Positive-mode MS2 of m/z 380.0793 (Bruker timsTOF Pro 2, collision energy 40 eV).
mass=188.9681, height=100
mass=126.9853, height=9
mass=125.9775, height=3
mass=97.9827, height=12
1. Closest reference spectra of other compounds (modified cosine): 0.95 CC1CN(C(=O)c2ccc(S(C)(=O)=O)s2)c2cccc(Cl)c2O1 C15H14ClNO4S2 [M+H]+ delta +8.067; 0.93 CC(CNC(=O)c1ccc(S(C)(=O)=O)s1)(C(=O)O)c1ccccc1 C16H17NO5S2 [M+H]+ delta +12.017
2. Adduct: [M+H]+
3. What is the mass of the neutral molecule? 379.0712
4. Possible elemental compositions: C18H18FNO3S2 (+2.1 ppm), C16H15FN3O5P (-3.5 ppm), C13H16F2N3O6P (-6.5 ppm); 145 CHNOPSFCl formulas within 10 ppm
5. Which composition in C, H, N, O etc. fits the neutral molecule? C18H18FNO3S2
6. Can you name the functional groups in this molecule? amide, sulfone, benzene ring, thiophene, aryl fluoride
7. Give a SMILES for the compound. CS(=O)(=O)c1ccc(C(=O)N2CC3(CCCC3)c3cccc(F)c32)s1
